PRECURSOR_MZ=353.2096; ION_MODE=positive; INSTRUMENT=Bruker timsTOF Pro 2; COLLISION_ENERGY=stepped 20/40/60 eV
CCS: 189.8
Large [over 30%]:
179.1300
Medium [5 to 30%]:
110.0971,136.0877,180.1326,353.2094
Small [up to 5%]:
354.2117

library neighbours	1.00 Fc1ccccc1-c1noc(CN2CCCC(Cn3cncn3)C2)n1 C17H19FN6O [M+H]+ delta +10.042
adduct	[M+H]+
formula	C19H24N6O
fragments	179.1300 C9H15N4+; 136.0877 C7H10N3+; 110.0971 C7H12N+
rdbe	11
name	1-{[3-(4-ethylphenyl)-1,2,4-oxadiazol-5-yl]methyl}-3-[(1H-1,2,4-triazol-1-yl)methyl]piperidine
smiles	CCc1ccc(-c2noc(CN3CCCC(Cn4cncn4)C3)n2)cc1
